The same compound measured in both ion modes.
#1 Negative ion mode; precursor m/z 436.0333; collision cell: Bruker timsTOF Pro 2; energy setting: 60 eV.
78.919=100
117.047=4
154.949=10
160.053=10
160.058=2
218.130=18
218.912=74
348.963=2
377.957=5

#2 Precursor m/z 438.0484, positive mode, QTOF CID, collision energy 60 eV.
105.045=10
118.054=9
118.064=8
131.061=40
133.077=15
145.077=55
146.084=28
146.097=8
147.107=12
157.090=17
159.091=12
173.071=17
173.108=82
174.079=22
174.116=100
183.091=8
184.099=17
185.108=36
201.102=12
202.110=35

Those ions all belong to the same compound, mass 437.0406 from 436.0333 as [M-H]-, 437.0411 from 438.0484 as [M+H]+.
{"formula": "C18H20BrN3O3S", "fragments": "from the [M+H]+ precursor, 185.108 C12H13N2+, 174.116 C11H14N2+, 173.108 C11H13N2+, 145.077 C9H9N2+, 131.061 C8H7N2+", "smiles": "NC(=O)c1cc(N2CCCCC2)ccc1NS(=O)(=O)c1cccc(Br)c1"}
